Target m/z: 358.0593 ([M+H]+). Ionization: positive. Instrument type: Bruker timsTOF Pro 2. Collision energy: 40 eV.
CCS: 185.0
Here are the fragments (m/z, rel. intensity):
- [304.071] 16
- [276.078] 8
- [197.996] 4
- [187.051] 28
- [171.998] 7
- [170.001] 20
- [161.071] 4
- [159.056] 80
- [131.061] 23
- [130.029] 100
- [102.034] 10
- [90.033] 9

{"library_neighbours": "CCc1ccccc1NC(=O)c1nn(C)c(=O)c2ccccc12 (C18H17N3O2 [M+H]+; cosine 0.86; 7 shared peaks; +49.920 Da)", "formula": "C17H12ClN3O4", "precursor_ion": "C17H13ClN3O4+", "fragments": "187.051 C10H7N2O2+, 159.056 C9H7N2O+, 130.029 C8H4NO+", "rdbe": "13", "smiles": "Cn1nc(C(=O)Nc2cc(C(=O)O)ccc2Cl)c2ccccc2c1=O"}
